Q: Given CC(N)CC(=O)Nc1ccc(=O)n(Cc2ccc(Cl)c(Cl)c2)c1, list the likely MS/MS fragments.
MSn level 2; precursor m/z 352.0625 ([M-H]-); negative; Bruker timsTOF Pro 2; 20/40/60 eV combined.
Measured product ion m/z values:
107.0257:3[C5H3N2O-] 108.0340:27 135.0201:88[C6H3N2O2-] 135.0565:5[C7H7N2O-] 193.0861:38[C9H11N3O2-] 267.0099:8[C12H9Cl2N2O-] 352.0633:100[C16H16Cl2N3O2-]
CCS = 187.7
